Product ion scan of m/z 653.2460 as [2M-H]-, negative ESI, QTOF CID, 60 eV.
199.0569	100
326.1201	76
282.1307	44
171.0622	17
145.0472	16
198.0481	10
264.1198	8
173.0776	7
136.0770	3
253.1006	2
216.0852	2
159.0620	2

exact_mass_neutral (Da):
327.1271
Neutral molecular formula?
C19H18FNO3
Key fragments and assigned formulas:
326.1201 C19H17FNO3-; 264.1198 C18H15FN-; 199.0569 C13H8FO-; 198.0481 C13H7FO-; 173.0776 C12H10F-
What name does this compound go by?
(1R,5S,6R)-3-[3-(4-fluoronaphthalen-1-yl)propanoyl]-3-azabicyclo[3.1.0]hexane-6-carboxylic acid
SMILES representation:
O=C(O)C1C2CN(C(=O)CCc3ccc(F)c4ccccc34)CC21
